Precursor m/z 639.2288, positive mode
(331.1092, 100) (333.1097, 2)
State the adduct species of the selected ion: [2M+Na]+. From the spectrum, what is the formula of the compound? C15H20N2O3S. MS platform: Bruker timsTOF Pro 2. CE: 20 eV. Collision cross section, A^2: 241.5.
